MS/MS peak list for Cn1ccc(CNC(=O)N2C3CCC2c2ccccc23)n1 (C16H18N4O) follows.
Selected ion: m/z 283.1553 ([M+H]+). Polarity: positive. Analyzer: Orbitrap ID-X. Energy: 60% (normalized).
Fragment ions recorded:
<mz>55.041 95.060 113.071 128.062 129.070 145.065</mz>
<abundance>2 100 2 11 48 2</abundance>
<annotation>"" "C5H7N2+" "C5H9N2O+" "C10H8+" "C10H9+" ""</annotation>
